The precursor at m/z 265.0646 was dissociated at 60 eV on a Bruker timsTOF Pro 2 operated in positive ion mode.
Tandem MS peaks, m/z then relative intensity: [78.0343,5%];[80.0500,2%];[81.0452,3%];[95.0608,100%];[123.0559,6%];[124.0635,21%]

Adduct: [M+H]+
Formula: C12H12N2O3S
Smiles: Cc1ccc(NS(=O)(=O)c2ccccc2)c(O)n1
